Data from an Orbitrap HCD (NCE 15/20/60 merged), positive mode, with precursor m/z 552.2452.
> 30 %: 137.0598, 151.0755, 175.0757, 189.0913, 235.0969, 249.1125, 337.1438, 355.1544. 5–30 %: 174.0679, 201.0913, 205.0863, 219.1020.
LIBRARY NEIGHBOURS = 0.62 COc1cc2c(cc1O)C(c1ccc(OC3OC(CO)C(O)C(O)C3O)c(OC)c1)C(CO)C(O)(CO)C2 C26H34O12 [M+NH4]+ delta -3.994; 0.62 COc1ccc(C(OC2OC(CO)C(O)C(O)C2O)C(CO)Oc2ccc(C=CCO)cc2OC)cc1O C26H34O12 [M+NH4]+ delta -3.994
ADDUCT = [M+NH4]+
FORMULA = C27H34O11
NP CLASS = Shikimates and Phenylpropanoids > Lignans
SMILES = COc1ccc(C2OCC3C(c4ccc(OC5OC(CO)C(O)C(O)C5O)c(OC)c4)OCC23)cc1OC
NAME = Phillyrin
